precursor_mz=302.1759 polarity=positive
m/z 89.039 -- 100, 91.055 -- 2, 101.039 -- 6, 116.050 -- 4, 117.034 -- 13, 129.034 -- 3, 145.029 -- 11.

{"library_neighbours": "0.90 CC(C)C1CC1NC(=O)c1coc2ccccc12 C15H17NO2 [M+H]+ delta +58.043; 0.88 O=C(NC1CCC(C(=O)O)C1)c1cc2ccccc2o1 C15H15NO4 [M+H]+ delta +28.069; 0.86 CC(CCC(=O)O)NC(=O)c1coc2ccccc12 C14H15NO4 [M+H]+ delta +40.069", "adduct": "[M+H]+", "formula": "C18H23NO3", "precursor_ion": "C18H24NO3+", "fragments": "145.029 C9H5O2+, 117.034 C8H5O+, 101.039 C8H5+", "groups": "amide; benzene ring", "smiles": "c12ccccc1cc(C(=O)N(C(C)CC)C(C)CC)oc2=O", "name": "N,N-bis(butan-2-yl)-1-oxo-1H-isochromene-3-carboxamide", "instrument": "Bruker timsTOF Pro 2", "collision_energy": "60 eV", "ccs": "172.9"}
